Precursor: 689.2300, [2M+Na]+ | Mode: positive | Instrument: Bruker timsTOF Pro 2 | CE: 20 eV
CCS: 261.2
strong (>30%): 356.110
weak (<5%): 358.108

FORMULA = C18H20FNO2S
